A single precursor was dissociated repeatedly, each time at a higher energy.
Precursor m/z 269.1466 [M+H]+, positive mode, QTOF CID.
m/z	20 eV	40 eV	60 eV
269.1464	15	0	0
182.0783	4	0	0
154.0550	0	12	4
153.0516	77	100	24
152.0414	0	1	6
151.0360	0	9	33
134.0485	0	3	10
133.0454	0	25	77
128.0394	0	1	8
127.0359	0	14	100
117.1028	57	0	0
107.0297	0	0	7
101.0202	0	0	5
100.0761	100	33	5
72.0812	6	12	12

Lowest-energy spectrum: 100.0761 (C5H10NO+) on top. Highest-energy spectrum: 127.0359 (C7H5F2+) on top.
formula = C14H18F2N2O
smiles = CC(C)(CNC1CCc2c(F)cc(F)cc21)C(N)=O
name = 3-[(4,6-difluoro-2,3-dihydro-1H-inden-1-yl)amino]-2,2-dimethylpropanamide
